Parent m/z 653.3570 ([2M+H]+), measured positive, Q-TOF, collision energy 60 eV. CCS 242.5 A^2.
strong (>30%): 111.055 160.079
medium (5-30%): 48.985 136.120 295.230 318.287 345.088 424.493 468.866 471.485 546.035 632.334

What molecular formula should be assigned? C18H22N4O2. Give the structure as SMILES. Cc1cccc(C2CCCN2C(=O)NCc2nc(C3CC3)no2)c1. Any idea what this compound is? N-[(3-cyclopropyl-1,2,4-oxadiazol-5-yl)methyl]-2-(3-methylphenyl)pyrrolidine-1-carboxamide.
